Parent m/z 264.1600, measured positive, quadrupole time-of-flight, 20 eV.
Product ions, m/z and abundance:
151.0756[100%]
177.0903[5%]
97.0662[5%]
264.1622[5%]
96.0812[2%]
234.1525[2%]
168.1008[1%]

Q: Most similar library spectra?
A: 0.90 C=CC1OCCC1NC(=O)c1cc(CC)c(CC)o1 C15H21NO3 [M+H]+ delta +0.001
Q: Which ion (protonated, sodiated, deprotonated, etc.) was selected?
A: [M+H-H2O]+
Q: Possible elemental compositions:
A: C8H23N7O2S (-0.4 ppm), C15H23NO4 (+2.1 ppm), C13H28FNS2 (-5.1 ppm), C10H24ClN5O2 (+5.1 ppm), C15H24ClN3 (-9.2 ppm); 13 CHNOPSFCl formulas within 10 ppm
Q: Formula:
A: C15H23NO4
Q: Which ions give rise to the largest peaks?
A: 177.0903 C11H13O2+, 151.0756 C9H11O2+, 97.0662 C6H9O+
Q: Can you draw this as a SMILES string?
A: Cc1oc(C(C)C)cc1C(=O)NCC1(O)CCOCC1
